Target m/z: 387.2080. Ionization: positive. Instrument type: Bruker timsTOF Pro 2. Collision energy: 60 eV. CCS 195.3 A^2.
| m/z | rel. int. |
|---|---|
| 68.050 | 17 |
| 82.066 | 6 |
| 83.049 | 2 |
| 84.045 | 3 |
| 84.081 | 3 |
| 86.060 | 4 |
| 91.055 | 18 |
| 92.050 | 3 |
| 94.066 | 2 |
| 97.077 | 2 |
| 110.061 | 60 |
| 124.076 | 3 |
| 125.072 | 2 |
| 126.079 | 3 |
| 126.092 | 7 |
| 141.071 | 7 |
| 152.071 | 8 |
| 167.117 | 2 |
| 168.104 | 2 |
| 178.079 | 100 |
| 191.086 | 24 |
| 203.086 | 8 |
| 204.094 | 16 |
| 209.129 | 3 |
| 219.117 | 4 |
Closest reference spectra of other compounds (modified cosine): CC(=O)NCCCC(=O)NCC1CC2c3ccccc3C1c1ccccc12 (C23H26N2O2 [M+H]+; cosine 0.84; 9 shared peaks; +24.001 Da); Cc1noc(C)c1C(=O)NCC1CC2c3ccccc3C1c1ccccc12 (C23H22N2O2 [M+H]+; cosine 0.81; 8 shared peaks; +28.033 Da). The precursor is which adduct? [M+H]+. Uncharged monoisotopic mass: 386.1994. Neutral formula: C25H26N2O2. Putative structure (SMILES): Cc1noc(C)c1CCC(=O)NCC1CC2c3ccccc3C1c1ccccc12.
